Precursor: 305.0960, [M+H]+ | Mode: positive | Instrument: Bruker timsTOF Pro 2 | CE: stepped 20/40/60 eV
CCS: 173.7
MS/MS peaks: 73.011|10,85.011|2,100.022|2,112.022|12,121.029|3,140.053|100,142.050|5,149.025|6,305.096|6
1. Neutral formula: C15H16N2O3S
2. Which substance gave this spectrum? 4-{[1-(5-methyl-1,3-thiazol-2-yl)propyl]carbamoyl}benzoic acid
3. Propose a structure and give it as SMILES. c1cc(C(=O)O)ccc1C(=O)NC(CC)c1ncc(C)s1
